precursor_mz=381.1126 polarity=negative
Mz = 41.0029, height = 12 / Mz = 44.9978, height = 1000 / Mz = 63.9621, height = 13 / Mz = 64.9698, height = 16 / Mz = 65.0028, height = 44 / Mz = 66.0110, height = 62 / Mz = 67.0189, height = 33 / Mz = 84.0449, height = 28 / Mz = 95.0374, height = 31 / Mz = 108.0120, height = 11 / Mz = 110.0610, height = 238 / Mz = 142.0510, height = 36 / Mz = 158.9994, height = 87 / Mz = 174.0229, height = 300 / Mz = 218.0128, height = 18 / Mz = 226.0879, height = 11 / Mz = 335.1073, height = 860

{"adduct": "[M+HCOO]-", "neutral_mass": "336.1144", "formula": "C16H20N2O4S", "rdbe": "8", "groups": "amide, sulfonamide, benzene ring, furan", "smiles": "CN(C)S(=O)(=O)c1ccc(C(=O)NCCCc2ccccc2)o1", "instrument": "Orbitrap ID-X, MSn scans merged into one pseudo-MS2", "collision_energy": "merged NCE 15/20/40/60"}
